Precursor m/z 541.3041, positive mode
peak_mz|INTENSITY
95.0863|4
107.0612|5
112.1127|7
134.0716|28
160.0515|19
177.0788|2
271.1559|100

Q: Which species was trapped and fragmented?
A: [2M+H]+
Q: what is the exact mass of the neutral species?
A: 270.1481
Q: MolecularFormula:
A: C15H18N4O
Q: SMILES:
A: CC1CC1C1CC1NC(=O)Nc1cnn2ccccc12
Q: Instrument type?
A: Bruker timsTOF Pro 2
Q: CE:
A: stepped 20/40/60 eV
Q: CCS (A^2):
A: 242.0
